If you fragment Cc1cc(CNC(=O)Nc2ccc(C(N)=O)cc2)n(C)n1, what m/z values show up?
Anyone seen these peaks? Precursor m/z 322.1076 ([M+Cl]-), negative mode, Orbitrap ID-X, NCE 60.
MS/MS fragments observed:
Peak|Peak m/z|height|label
1|92.050|75|C6H6N-
2|117.045|11|C7H5N2-
3|135.056|100|C7H7N2O-
